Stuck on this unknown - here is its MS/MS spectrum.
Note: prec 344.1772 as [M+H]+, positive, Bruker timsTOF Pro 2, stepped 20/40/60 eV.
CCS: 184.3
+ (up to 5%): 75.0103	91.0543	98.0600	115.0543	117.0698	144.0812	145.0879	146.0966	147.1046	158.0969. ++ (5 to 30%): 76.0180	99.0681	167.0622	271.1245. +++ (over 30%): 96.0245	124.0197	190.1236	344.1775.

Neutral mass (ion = [M+H]+): 344.1772 - 1.0073 = 343.1699 Da.
Accurate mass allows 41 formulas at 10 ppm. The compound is C19H22FN3O2 (+0.9 ppm, 10 rings plus double bonds).
Fragment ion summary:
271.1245 C16H16FN2O+, loss of C3H7NO
167.0622 C8H8FN2O+, loss of C11H15NO
124.0197 C6H3FNO+, loss of C13H20N2O
99.0681 C5H9NO+, loss of C14H14FN2O
96.0245 C5H3FN+, loss of C14H20N2O2
91.0543 C7H7+, loss of C12H16FN3O2; benzyl/tropylium
76.0180 C5H2N+, loss of C14H21FN2O2
Explained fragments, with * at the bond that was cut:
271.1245 *C(CN(C)C(=O)c1cncc(F)c1)C(*)c1ccccc1
167.0622 *CN(C)C(=O)c1cncc(F)c1
124.0197 *C(=O)c1cncc(F)c1
99.0681 *C1OCCN(C)C1*
Best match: CN(CC1OCCN(C)C1c1ccccc1)C(=O)c1cncc(F)c1 [C19H22FN3O2]
